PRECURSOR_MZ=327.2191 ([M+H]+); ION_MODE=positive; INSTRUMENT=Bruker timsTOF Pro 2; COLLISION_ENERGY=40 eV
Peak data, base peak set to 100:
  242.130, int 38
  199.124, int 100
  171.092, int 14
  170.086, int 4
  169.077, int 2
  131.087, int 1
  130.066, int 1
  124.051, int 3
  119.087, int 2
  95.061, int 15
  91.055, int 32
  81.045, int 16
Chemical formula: C19H26N4O. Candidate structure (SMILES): CC1(C)CCN1C(=O)NCc1nccn1CCCc1ccccc1.
